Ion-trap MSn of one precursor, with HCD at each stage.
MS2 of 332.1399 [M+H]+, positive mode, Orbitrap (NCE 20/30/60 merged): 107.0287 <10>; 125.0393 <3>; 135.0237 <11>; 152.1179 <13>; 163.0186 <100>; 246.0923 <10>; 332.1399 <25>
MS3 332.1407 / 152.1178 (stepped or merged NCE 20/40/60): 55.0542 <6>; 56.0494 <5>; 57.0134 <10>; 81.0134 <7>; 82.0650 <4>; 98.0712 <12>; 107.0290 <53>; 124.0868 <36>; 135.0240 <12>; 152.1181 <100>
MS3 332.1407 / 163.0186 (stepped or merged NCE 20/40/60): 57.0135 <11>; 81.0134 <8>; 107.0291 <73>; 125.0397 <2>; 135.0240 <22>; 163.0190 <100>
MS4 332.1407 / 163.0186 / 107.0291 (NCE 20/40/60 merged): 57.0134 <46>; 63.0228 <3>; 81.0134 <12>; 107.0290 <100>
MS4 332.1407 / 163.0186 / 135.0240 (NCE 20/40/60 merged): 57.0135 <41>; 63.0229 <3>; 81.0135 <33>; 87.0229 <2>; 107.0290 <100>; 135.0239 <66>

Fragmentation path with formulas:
C17H19FN3O3+, minus C9H5FO3 gives C8H14N3+
C17H19FN3O3+, minus C8H15N3O gives C9H4FO2+, minus C2O2 gives C7H4F+
C17H19FN3O3+, minus C8H15N3O gives C9H4FO2+, minus CO gives C8H4FO+
- What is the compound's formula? C17H18FN3O3
- Any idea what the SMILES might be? O=C(c1cc(F)cc2ccoc12)N1CCC(N2CCNC2=O)CC1
